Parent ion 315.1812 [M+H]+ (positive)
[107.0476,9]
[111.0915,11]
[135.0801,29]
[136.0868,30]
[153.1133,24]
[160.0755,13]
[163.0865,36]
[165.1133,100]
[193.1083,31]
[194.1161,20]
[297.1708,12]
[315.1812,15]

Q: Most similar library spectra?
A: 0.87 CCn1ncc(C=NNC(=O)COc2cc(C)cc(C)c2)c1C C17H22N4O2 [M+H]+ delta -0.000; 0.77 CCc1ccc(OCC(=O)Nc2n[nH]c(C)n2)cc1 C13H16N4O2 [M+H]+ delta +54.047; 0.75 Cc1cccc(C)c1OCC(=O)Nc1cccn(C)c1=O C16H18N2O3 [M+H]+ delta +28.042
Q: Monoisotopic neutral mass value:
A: 314.1743
Q: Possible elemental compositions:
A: C17H22N4O2 (-1.1 ppm), C12H22F4N4O (+3.0 ppm), C12H25F3N4S (-4.1 ppm); 16 CHNOPSFCl formulas within 5 ppm
Q: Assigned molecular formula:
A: C17H22N4O2
Q: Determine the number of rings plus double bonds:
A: 9
Q: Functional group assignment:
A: amide, benzene ring, pyrazole
Q: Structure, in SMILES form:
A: CCn1cc(C=NNC(=O)COc2cccc(C)c2C)c(C)n1
Q: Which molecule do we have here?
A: 2-(2,3-dimethylphenoxy)-N'-[(E)-(1-ethyl-3-methyl-1H-pyrazol-4-yl)methylidene]acetohydrazide
Q: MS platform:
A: Orbitrap ID-X
Q: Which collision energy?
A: NCE 30
